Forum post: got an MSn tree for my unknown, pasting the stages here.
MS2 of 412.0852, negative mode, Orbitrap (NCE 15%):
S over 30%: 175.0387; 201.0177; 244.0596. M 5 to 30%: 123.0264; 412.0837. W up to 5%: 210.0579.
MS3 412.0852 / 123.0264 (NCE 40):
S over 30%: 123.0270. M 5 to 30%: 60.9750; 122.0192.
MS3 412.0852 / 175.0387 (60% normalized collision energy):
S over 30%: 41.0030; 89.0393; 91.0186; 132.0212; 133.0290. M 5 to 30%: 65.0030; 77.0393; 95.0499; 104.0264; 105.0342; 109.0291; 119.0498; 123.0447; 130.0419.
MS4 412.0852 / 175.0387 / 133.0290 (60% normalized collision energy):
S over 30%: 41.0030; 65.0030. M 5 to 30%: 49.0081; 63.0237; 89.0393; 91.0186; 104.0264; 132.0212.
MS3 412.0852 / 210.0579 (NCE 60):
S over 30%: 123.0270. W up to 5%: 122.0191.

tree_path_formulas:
C21H18NO6S-, minus C14H11NO6 gives C7H7S-
C21H18NO6S-, minus C11H6O4 gives C10H12NO2S-
Q: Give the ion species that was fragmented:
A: [M-H]-
Q: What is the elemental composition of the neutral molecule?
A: C21H19NO6S
Q: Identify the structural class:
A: Organic acids and derivatives / Carboxylic acids and derivatives
Q: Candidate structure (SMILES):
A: O=C(Cc1cc(=O)oc2cc(O)ccc12)NC(CSCc1ccccc1)C(=O)O
Q: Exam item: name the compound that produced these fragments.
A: EiM07-29661
